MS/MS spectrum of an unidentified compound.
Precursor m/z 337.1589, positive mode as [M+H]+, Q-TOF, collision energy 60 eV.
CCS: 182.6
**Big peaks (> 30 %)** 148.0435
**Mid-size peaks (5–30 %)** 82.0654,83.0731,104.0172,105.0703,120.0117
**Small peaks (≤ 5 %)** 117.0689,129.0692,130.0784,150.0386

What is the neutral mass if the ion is [M+H]+? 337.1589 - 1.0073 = 336.1516 Da.
Within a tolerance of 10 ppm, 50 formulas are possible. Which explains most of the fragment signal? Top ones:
C12H19F3N6O2 -1.6 ppm, 99%
C17H24N2O3S +2.6 ppm, 99%
C13H23F2N4O2P -3.1 ppm, 98%
C11H25N6O2PS +5.6 ppm, 98%
Explained-intensity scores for C17H24N2O3S and C12H19F3N6O2 are indistinguishable; the molecular formula is C17H24N2O3S (+2.6 ppm, RDBE 7).
Fragment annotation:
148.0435 C5H10NO2S+, loss of C12H15NO
130.0784 C10H10+, loss of C7H15N2O3S
120.0117 C3H6NO2S+, loss of C14H19NO
105.0703 C8H9+, loss of C9H16N2O3S
104.0172 C3H6NOS+, loss of C14H19NO2
83.0731 C5H9N+, loss of C12H16NO3S
82.0654 C5H8N+, loss of C12H17NO3S
Explained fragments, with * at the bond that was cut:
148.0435 *CN1CCS(=O)(=O)CC1
130.0784 *CCC(*)c1cccc(C)c1
105.0703 *C(*)c1cccc(C)c1
We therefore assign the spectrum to Cc1cccc(C2CCCN2C(=O)CN2CCS(=O)(=O)CC2)c1, a compound of formula C17H24N2O3S.
Closely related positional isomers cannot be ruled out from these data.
